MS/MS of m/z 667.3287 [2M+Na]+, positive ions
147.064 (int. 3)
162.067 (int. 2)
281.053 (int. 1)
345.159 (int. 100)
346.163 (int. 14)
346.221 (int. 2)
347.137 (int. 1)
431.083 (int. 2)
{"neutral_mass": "322.1693", "formula": "C17H23FN2O3", "instrument": "Bruker timsTOF Pro 2", "collision_energy": "20/40/60 eV combined", "ccs": "235.7"}
